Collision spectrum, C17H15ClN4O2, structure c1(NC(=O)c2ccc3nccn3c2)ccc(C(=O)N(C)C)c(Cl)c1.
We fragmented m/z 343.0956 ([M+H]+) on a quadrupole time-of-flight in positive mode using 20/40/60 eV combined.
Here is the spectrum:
72.045   9 (C3H6NO+)
78.034   6
90.034   4 (C6H4N+)
117.045   48 (C7H5N2+)
118.053   25 (C7H6N2+)
119.060   10 (C7H7N2+)
144.056   2 (C8H6N3+)
145.040   100 (C8H5N2O+)
154.006   3 (C7H5ClNO+)
154.990   8
179.986   2 (C8H3ClNO2+)
181.054   3 (C9H10ClN2+)
236.083   3
298.038   40 (C15H9ClN3O2+)
343.096   91 (C17H16ClN4O2+)
CCS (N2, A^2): 177.1
